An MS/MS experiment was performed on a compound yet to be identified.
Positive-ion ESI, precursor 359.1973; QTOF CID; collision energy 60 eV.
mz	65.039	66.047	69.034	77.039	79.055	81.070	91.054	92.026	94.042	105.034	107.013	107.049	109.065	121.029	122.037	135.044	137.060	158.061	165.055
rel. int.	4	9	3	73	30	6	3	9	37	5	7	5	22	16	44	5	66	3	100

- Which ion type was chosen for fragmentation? [M+H]+
- Based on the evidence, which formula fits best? C20H26N2O4
- Candidate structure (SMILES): c1(C(CNC(=O)c2ccc(OC)c(OC)c2)N(C)C)ccc(OC)cc1
